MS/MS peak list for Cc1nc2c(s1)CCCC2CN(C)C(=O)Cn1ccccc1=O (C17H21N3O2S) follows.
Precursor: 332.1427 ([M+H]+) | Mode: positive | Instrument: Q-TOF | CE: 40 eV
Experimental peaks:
78.034	5
80.050	37
91.054	2
108.045	94
125.042	6
136.040	100
154.069	35
156.065	2
166.069	44
168.065	2
197.111	28
